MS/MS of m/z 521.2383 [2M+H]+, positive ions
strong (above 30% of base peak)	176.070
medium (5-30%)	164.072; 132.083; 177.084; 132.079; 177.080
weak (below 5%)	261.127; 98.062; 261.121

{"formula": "C14H16N2O3", "groups": "amide, carbamate, benzene ring", "smiles": "c1cc(CNC(=O)C2CC2)ccc1N1CCOC1=O", "name": "N-{[4-(2-oxo-1,3-oxazolidin-3-yl)phenyl]methyl}cyclopropanecarboxamide", "instrument": "Bruker timsTOF Pro 2", "collision_energy": "40 eV", "ccs": "213.6"}
